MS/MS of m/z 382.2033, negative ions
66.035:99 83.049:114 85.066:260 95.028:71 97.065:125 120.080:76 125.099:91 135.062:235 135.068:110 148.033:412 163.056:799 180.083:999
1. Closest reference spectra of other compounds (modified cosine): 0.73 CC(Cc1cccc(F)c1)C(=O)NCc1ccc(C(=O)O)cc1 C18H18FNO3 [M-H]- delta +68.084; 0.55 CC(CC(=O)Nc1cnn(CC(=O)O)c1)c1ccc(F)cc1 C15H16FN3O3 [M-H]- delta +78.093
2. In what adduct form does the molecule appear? [M+HCOO]-
3. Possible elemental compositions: C17H30F3NS (0.0 ppm), C19H28FNO3 (-0.7 ppm), C13H29FN5O2P (+2.4 ppm); 23 CHNOPSFCl formulas within 10 ppm
4. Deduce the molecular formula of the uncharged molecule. C19H28FNO3
5. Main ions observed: 180.083 C10H11FNO-, 163.056 C10H8FO-, 148.033 C9H5FO-
6. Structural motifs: amide, alcohol, benzene ring, aryl fluoride
7. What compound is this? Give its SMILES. C1COCCC1(O)C(C)(C)CNC(=O)CC(C)c1ccc(F)cc1
8. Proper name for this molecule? 3-(4-fluorophenyl)-N-[2-(4-hydroxyoxan-4-yl)-2-methylpropyl]butanamide
9. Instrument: Bruker timsTOF Pro 2
10. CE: 60 eV
11. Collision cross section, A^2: 189.4
